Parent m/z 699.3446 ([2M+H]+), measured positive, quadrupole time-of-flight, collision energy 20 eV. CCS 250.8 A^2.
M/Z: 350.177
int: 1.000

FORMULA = C15H23N7OS
PRECURSOR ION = C30H47N14O2S2+
FRAGMENTS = 350.177 C15H24N7OS+
RDBE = 8
